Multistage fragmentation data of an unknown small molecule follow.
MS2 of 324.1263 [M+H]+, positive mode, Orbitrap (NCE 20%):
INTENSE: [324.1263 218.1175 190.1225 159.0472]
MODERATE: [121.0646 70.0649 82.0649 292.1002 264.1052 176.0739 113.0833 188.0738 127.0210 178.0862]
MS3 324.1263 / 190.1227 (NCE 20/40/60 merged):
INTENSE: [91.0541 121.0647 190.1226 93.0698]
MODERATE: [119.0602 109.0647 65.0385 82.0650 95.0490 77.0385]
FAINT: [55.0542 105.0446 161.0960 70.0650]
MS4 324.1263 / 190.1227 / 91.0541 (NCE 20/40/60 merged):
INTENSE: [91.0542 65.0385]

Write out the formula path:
C16H22NO4S+, minus C4H6O3S gives C12H16NO+, minus C5H9NO gives C7H7+
Formula	C16H21NO4S
Smiles	COC(=O)CSC1CCN(C(=O)COc2ccc(C)cc2)C1
